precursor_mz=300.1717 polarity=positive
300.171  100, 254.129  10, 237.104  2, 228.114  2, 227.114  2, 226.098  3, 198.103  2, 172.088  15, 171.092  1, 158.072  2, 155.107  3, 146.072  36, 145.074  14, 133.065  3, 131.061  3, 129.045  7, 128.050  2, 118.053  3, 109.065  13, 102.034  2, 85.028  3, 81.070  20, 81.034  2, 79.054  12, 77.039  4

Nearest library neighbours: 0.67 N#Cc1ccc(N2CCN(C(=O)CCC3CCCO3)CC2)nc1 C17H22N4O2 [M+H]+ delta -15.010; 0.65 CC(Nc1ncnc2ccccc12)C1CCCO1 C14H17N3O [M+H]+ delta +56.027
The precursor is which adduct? [M+H]+
Identify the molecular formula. C17H21N3O2
Proposed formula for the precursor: C17H22N3O2+
Write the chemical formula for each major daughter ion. 172.088 C10H10N3+, 146.072 C8H8N3+, 81.070 C6H9+
Structurally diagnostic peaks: 77.039 = phenyl
Structure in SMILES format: CCOC1CC(Nc2ncnc3ccccc23)C12CCCO2
Best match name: N-{3-ethoxy-5-oxaspiro[3.4]octan-1-yl}quinazolin-4-amine
Instrument: Bruker timsTOF Pro 2
Energy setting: 20/40/60 eV combined
CCS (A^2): 174.4
